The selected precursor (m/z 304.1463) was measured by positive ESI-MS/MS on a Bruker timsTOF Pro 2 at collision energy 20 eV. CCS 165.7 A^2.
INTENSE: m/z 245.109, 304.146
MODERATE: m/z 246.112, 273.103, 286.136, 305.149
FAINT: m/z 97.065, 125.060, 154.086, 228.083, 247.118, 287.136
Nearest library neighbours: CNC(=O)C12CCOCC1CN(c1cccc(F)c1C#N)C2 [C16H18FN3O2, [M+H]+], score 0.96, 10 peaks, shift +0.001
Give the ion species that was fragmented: [M+H]+
Possible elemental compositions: C16H18FN3O2 (+2.4 ppm), C8H22FN5O4S (+4.5 ppm), C8H23ClFN7S (-5.9 ppm), C11H16F3N7 (-9.6 ppm); 27 CHNOPSFCl formulas within 10 ppm
Formula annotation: C16H18FN3O2
Substructure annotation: amide, aniline nitrogen, nitrile, benzene ring, pyrrolidine, aryl fluoride
In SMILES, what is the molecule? CNC(=O)C12CCOCC1CN(c1ccc(F)cc1C#N)C2
